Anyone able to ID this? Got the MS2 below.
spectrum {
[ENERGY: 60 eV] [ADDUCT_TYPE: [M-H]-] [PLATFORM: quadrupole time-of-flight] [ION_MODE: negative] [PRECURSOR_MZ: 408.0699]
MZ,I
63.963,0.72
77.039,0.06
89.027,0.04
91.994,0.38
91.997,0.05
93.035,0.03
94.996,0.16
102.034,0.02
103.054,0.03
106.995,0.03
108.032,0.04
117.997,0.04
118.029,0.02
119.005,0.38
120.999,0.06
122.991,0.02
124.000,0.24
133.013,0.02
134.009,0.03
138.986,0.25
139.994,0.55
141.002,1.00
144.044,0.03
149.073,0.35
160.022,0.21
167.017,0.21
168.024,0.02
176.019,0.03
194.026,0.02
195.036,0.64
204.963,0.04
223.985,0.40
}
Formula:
C17H19N3O5S2
Structure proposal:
CC1CN(S(=O)(=O)c2cccc(S(=O)(=O)NC3CC3)c2)c2cccnc2O1
